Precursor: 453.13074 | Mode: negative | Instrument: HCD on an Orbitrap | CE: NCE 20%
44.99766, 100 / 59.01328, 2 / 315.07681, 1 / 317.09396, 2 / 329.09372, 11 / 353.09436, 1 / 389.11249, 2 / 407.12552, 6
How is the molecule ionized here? [M+HCOO]-
Anyone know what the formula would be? C21H25ClO6
Annotate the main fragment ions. 407.12552 C21H24ClO6-; 329.09372 C19H18ClO3-
What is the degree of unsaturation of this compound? 9
Which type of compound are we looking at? Organic oxygen compounds > Organooxygen compounds > Carbohydrates and carbohydrate conjugates
Molecular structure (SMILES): CCOc1ccc(Cc2cc(C3OC(CO)C(O)C(O)C3O)ccc2Cl)cc1
Any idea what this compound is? Dapagliflozin
